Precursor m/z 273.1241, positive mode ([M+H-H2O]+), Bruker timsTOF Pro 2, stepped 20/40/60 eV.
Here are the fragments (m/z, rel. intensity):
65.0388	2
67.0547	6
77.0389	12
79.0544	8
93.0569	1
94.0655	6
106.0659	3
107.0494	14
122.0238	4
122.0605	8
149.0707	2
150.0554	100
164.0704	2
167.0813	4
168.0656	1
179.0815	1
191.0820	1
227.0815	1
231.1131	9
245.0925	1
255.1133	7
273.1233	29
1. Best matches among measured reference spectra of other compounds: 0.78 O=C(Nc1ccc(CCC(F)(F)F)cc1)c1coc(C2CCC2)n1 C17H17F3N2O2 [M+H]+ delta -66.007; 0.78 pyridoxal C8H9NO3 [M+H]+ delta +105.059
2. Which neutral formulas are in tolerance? C15H18N2O4 (+2.5 ppm), C18H17F3 (-2.9 ppm), C9H19N6O3P (+6.1 ppm); 29 CHNOPSFCl formulas within 10 ppm
3. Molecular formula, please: C15H18N2O4
4. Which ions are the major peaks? 255.1133 C15H15N2O2+, 231.1131 C13H15N2O2+, 150.0554 C8H8NO2+, 122.0605 C7H8NO+, 107.0494 C7H7O+, 79.0544 C6H7+, 77.0389 C6H5+, 67.0547 C5H7+
5. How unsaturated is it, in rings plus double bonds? 8
6. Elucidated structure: O=C(NC1CC1C1CC1C(=O)O)c1coc(C2CCC2)n1
